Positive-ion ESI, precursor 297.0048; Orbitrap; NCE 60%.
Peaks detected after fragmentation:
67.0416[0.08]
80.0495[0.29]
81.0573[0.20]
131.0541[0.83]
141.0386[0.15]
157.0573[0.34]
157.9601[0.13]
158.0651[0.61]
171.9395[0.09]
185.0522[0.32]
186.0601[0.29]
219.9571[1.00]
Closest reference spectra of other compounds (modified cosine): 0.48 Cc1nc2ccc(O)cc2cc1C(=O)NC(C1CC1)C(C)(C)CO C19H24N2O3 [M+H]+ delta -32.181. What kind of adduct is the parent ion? [M+H]+. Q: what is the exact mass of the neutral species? 295.9972. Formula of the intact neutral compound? C9H11BrF2N2O2. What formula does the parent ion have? C9H12BrF2N2O2+. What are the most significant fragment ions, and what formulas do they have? 219.9571 C7H5BrF2N+; 186.0601 C8H8F2N2O+; 185.0522 C8H7F2N2O+; 158.0651 C7H8F2N2+; 157.0573 C7H7F2N2+; 141.0386 C7H5F2N+; 81.0573 C5H7N+; 80.0495 C5H6N+. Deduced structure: COC(=O)c1cc(Br)cn1CC(F)(F)CN.
